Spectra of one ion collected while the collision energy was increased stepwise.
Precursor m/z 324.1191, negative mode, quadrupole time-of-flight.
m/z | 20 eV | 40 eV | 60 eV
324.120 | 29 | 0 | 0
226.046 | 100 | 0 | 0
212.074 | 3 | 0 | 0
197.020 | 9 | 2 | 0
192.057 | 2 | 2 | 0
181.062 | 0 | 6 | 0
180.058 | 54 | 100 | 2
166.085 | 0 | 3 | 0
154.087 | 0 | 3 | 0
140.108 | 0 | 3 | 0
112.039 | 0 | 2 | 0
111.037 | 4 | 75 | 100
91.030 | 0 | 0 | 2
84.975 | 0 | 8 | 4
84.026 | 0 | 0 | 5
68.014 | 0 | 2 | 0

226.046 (C9H9FN3OS-) rules the low-energy spectrum, and 111.037 (C5H4FN2-) rules the high-energy one.
- Ionized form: [M-H]-
- Determine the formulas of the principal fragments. 226.046 C9H9FN3OS-, 180.058 C8H7FN3O-, 111.037 C5H4FN2-
- Candidate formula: C15H20FN3O2S
- Enter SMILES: CC(C)(C)CC(=O)N1CSCC1C(=O)Nc1ccc(F)cn1
